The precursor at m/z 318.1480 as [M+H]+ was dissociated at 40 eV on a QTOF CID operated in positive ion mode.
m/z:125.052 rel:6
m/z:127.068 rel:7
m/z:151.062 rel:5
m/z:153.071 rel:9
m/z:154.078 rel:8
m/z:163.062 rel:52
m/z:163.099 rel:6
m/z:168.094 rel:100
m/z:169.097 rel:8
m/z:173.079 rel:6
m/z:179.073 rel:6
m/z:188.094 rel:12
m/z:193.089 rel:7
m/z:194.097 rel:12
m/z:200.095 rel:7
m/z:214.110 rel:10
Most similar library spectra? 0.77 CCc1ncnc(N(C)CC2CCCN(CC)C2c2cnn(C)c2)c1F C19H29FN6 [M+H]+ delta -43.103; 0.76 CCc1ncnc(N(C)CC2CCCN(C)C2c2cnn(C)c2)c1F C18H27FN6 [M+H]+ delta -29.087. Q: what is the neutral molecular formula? C14H16FN7O. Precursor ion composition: C14H17FN7O+. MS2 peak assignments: 168.094 C8H11FN3+; 163.062 C7H7N4O+; 154.078 C7H9FN3+; 151.062 C6H7N4O+; 127.068 C6H8FN2+; 125.052 C6H6FN2+. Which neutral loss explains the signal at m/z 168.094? C6H6N4O. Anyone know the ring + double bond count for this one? 10. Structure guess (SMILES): CCc1ncnc(N(C)Cc2nnc3c(=O)n(C)ccn23)c1F. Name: 3-{[(6-ethyl-5-fluoropyrimidin-4-yl)(methyl)amino]methyl}-7-methyl-7H,8H-[1,2,4]triazolo[4,3-a]pyrazin-8-one.
